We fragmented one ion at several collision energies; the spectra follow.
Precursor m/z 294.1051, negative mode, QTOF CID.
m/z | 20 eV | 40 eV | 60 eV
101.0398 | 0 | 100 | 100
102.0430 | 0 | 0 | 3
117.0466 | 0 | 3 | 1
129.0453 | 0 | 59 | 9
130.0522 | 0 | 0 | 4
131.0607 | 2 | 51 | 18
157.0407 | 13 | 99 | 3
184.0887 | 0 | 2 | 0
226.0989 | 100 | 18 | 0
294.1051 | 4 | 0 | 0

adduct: [M-H]-
formula: C14H15F2N3O2
smiles: c12ccccc1c(CC(=O)N1CCC(OC(F)F)C1)n[nH]2
name: 1-[(3S)-3-(difluoromethoxy)pyrrolidin-1-yl]-2-(1H-indazol-3-yl)ethan-1-one
